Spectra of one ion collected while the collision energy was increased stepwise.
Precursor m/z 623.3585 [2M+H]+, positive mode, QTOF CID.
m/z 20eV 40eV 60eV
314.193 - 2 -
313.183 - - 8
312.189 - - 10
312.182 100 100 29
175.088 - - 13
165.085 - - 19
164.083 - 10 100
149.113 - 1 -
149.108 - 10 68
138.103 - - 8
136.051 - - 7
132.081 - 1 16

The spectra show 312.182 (C17H22N5O+) as the strongest signal at low energy, with 164.083 (C8H10N3O+) taking its place at high energy.
FRAGMENTS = 312.182 C17H22N5O+, 175.088 C10H11N2O+, 164.083 C8H10N3O+, 149.108 C9H13N2+, 132.081 C9H10N+
FORMULA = C17H21N5O
NAME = N-(3-cyclopropyl-1-methyl-1H-pyrazol-4-yl)-2-(pyridin-3-yl)pyrrolidine-1-carboxamide
SMILES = Cn1cc(NC(=O)N2CCCC2c2cccnc2)c(C2CC2)n1
